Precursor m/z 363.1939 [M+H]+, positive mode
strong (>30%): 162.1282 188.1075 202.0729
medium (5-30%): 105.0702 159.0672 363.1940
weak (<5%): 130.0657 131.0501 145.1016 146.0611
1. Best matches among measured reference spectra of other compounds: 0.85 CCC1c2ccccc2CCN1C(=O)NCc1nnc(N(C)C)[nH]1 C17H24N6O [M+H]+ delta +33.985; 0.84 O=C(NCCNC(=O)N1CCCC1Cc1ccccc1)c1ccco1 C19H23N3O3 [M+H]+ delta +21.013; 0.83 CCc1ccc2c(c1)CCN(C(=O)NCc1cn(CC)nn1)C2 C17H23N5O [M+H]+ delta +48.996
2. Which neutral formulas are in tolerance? C20H22N6O (+3.1 ppm), C25H24F2 (+5.6 ppm), C15H30F3O4P (+9.0 ppm); 53 CHNOPSFCl formulas within 10 ppm
3. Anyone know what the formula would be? C20H22N6O
4. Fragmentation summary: 202.0729 C9H8N5O+, 188.1075 C12H14NO+, 162.1282 C11H16N+
5. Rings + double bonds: 13
6. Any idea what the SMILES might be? c1cnc(-n2cncn2)c(CNC(=O)N(CC=C)CCc2ccccc2)c1
7. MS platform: Bruker timsTOF Pro 2
8. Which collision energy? 20 eV
9. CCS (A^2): 180.9
